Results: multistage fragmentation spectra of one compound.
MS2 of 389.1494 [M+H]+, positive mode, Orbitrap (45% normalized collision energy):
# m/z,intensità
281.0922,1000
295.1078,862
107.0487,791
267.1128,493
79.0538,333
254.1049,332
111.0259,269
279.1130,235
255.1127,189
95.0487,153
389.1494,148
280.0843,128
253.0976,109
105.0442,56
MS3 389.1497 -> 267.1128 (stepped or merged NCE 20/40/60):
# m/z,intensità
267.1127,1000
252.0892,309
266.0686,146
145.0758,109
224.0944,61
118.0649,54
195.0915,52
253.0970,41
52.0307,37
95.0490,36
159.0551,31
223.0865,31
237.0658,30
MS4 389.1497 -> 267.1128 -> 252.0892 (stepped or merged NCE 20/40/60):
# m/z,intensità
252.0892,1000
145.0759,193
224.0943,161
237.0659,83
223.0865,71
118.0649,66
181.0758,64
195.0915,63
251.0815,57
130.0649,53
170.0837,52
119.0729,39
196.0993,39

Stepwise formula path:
C23H21N2O4+ -(C7H6O2)-> C16H15N2O2+ -(CH3)-> C15H12N2O2+
- Proposed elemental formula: C23H20N2O4
- Inferred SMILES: COc1ccc2oc(-c3cccc(NC(=O)COc4ccccc4)c3C)nc2c1
